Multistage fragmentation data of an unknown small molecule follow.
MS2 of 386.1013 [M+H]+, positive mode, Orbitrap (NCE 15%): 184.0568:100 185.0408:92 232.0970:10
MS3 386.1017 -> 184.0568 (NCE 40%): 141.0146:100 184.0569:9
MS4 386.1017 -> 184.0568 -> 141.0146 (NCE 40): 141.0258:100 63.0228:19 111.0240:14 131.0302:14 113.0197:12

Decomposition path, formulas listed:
C18H16F4NO4+ -(C9H8F2O3)-> C9H8F2NO+ -(C2H5N)-> C7H3F2O+
What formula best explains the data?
C18H15F4NO4
Which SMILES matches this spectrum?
O=C(NCCOCCOC(=O)c1ccc(F)c(F)c1)c1ccc(F)c(F)c1
